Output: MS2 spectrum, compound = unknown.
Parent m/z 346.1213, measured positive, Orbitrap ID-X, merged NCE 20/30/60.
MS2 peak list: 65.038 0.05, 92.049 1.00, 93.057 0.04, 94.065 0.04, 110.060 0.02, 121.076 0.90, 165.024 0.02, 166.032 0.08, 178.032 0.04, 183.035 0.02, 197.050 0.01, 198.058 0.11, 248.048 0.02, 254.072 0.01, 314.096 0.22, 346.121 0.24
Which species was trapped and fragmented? [M+H]+
Neutral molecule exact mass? 345.1147
Annotated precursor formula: C17H20N3O3S+
The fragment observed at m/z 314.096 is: C16H16N3O2S+
What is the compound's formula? C17H19N3O3S
Sum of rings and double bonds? 10
Tentative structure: COC(=O)c1c(NC(=O)CNCc2cccnc2)sc2c1CCC2
